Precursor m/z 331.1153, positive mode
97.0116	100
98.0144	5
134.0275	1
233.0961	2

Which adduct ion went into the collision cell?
[M+H]+
Which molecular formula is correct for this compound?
C14H22N2O3S2
Neutral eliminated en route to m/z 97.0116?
C9H18N2O3S
Detected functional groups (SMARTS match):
amide, sulfonamide, thiophene
What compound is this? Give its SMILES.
C(C)(C)N(Cc1cccs1)C(=O)CCN1CCCS1(=O)=O
Instrument:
Bruker timsTOF Pro 2
Which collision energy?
20 eV
CCS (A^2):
171.2
